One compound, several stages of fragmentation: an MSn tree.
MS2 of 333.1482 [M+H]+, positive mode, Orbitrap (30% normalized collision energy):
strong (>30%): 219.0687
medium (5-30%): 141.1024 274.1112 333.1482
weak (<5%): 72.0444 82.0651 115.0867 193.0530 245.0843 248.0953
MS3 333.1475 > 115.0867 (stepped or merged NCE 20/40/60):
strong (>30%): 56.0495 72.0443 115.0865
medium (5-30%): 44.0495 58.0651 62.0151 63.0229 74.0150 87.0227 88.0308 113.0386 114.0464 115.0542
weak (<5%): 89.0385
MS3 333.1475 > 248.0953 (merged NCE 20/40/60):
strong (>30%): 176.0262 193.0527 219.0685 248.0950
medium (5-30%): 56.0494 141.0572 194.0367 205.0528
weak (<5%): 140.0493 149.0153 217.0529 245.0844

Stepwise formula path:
C17H22ClN4O+ -(C12H11ClN2)-> C5H11N2O+
C17H22ClN4O+ -(C4H7NO)-> C13H15ClN3+
FORMULA: C17H21ClN4O
SMILES: CNC(=O)CN1CCN(c2ccc3ccc(Cl)c(C)c3n2)CC1
